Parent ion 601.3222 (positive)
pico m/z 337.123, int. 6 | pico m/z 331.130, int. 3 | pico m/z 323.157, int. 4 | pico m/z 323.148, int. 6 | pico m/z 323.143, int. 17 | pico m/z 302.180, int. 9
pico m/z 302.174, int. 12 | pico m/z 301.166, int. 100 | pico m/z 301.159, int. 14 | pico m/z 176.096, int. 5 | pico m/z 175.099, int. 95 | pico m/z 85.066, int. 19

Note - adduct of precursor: [2M+H]+
Which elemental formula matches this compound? C16H20N4O2
Substance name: N-[4-(1-methyl-1H-1,2,4-triazol-3-yl)phenyl]-2-(oxan-2-yl)acetamide
Canonical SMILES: Cn1cnc(-c2ccc(NC(=O)CC3CCCCO3)cc2)n1
Instrument: Bruker timsTOF Pro 2
Collision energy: 40 eV
CCS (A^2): 253.5
